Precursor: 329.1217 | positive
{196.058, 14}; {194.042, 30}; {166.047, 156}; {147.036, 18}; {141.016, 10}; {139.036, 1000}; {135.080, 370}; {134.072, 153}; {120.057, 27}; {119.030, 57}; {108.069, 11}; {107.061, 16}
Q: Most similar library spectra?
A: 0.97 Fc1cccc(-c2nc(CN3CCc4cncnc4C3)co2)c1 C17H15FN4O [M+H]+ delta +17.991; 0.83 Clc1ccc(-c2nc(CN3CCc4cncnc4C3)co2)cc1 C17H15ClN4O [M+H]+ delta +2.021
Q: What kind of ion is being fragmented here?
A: [M+H]+
Q: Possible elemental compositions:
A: C12H20N6OS2 (+1.3 ppm), C17H14F2N4O (+2.6 ppm), C10H22FN4O3PS (+3.0 ppm); 59 CHNOPSFCl formulas within 10 ppm
Q: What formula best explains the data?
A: C17H14F2N4O
Q: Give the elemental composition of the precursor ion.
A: C17H15F2N4O+
Q: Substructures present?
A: tertiary amine, benzene ring, pyrimidine, aryl fluoride
Q: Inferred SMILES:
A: Fc1ccc(-c2nc(CN3CCc4cncnc4C3)co2)cc1F
Q: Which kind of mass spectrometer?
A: Bruker timsTOF Pro 2
Q: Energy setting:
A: 40 eV
Q: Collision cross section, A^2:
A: 177.9
